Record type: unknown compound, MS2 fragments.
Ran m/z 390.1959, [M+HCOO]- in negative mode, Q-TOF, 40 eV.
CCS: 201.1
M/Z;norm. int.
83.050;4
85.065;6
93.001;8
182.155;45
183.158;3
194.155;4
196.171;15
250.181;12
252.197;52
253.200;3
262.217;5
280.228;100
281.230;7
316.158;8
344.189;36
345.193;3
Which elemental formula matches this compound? C17H31NO4S
Resolved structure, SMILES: CCCCC1CCC(C(=O)NCC2(O)CCS(=O)(=O)CC2)CC1
